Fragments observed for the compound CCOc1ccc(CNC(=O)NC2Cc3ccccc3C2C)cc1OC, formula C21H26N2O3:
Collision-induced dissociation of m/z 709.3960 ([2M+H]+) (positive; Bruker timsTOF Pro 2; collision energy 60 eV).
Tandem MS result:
ABUNDANT (over 30%): m/z 137.061, 165.092
LESS ABUNDANT (5 to 30%): m/z 131.087, 203.118
LOW ABUNDANCE (up to 5%): m/z 136.076, 146.097
Collision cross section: 270.1
